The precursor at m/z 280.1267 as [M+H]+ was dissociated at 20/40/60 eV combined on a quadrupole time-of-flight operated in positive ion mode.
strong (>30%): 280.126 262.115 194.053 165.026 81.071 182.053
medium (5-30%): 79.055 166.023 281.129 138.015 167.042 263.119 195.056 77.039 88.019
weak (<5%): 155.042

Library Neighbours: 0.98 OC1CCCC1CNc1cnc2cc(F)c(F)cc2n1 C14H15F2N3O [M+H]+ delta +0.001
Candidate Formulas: C11H16F3N3O2 (-0.1 ppm), C13H20ClF2NO (-2.6 ppm), C14H15F2N3O (+4.0 ppm); 19 CHNOPSFCl formulas within 10 ppm
Formula: C14H15F2N3O
Smiles: Fc1cc2ncc(NCC3CCC(O)C3)nc2cc1F
